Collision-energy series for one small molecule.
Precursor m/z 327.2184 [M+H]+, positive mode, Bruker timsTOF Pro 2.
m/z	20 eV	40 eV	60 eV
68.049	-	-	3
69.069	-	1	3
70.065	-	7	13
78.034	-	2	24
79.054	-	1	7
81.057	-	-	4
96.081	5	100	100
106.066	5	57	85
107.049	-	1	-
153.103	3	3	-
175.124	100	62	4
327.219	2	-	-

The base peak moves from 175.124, C11H15N2+, at the lowest energy to 96.081, C6H10N+, at the highest.
Fragments: 175.124 C11H15N2+, 106.066 C7H8N+, 96.081 C6H10N+, 78.034 C5H4N+, 70.065 C4H8N+
Formula: C19H26N4O
Smiles: CC(c1ccccn1)N1CCC(Oc2ccnc(CN(C)C)c2)C1
